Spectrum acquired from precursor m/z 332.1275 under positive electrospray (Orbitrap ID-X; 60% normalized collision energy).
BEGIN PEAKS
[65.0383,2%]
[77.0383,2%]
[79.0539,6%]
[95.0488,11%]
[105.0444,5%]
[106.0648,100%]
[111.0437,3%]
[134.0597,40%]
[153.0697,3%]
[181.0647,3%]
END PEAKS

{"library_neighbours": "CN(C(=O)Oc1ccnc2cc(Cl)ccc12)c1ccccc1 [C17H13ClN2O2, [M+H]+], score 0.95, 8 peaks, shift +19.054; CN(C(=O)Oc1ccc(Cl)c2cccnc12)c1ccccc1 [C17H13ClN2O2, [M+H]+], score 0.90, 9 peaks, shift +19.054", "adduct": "[M+H]+", "formula": "C21H17NO3", "smiles": "c1cccc(C(=O)N(C)c2ccccc2)c1-c1ccccc1C(=O)O"}
